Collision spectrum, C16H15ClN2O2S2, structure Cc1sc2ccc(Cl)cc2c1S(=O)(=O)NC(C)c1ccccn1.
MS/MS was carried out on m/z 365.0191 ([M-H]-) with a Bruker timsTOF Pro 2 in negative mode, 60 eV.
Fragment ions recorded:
Peak,Peak m/z,abundance
1,63.9618,0.229
2,77.9652,0.048
3,78.0363,0.208
4,119.0622,0.241
5,179.9793,0.122
6,179.9828,0.064
7,180.9849,0.299
8,180.9897,1.000
